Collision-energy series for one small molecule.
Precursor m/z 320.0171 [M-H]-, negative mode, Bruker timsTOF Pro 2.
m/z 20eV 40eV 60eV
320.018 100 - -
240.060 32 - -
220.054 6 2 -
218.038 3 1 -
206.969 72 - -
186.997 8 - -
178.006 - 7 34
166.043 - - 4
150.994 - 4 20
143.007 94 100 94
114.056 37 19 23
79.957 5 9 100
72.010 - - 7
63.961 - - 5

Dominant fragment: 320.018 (C12H12ClFNO4S-) at low energy, 79.957 (O3S-) at high energy.
Question: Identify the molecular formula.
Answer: C12H13ClFNO4S
Question: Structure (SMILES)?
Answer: C(=C)CN(CC(=O)O)S(=O)(=O)Cc1cc(Cl)ccc1F
